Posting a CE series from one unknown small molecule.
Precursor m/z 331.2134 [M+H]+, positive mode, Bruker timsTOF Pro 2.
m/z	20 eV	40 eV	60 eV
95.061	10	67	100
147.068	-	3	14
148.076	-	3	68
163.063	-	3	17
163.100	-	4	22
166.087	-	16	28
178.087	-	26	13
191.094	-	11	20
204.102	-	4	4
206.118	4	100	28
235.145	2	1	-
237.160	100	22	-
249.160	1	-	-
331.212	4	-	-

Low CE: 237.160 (C13H21N2O2+) most intense. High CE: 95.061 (C5H7N2+) most intense.
Top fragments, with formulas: 237.160 C13H21N2O2+, 206.118 C12H16NO2+, 178.087 C10H12NO2+, 166.087 C9H12NO2+, 163.100 C8H11N4+, 148.076 C9H10NO+, 95.061 C5H7N2+
Write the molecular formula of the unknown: C18H26N4O2
Give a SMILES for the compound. COc1cc(OC)cc(N2CCC(N(C)Cc3c[nH]nc3C)C2)c1
